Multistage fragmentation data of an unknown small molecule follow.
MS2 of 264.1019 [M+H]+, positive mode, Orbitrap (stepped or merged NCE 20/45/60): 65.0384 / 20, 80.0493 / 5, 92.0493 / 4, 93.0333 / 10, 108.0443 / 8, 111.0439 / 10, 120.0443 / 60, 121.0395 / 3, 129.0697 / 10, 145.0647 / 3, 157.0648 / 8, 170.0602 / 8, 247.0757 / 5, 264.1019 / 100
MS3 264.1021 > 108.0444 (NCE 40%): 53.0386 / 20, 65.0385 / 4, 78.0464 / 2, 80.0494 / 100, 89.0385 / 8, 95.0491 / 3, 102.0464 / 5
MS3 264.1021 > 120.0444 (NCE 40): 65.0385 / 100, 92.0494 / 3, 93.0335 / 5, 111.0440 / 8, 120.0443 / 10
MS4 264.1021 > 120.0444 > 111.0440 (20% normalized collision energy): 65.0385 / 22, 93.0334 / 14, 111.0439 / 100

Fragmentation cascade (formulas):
C17H14NO2+ -(C10H8O)-> C7H6NO+
Q: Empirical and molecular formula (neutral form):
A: C17H13NO2
Q: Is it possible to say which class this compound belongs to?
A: Naphthols and derivatives
Q: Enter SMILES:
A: Oc1ccccc1N=Cc1c(O)ccc2ccccc12
Q: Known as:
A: HAMNO
